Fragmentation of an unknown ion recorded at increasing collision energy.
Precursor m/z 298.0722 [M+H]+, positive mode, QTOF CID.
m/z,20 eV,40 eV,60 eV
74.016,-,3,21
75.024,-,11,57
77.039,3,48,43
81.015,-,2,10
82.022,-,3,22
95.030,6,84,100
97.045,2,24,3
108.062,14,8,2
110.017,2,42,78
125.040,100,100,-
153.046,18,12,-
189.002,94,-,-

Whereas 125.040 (C7H6FO+) is the most intense fragment under gentle conditions, 95.030 (C6H4F+) prevails under harsh ones.
Formula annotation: C11H14F3NO3S. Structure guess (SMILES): c1cc(F)c(OC)cc1S(=O)(=O)N(CC)CC(F)F.
